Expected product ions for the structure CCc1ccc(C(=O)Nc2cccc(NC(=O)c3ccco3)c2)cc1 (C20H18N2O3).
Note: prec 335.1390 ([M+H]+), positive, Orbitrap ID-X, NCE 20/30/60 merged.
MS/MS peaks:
>30%: m/z 133.0645 [C9H9O+] 335.1391 [C20H19N2O3+]
5-30%: m/z 79.0539 [C6H7+] 103.0538 [C8H7+] 105.0695 [C8H9+] 107.0853 [C8H11+] 123.0800 133.0754 161.0343 [C8H5N2O2+] 229.0610 [C12H9N2O3+] 267.1130 [C16H15N2O2+] 317.1287 [C20H17N2O2+]
